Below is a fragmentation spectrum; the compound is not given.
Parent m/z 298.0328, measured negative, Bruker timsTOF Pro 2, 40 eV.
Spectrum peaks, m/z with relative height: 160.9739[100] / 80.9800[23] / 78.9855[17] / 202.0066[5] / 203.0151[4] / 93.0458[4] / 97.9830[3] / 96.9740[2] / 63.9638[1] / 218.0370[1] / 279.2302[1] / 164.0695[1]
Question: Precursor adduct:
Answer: [M-H]-
Question: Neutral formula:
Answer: C11H13N3O3S2
Question: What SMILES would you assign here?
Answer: C(C)(NC(=O)c1ccc(S(C)(=O)=O)s1)c1ncc[nH]1
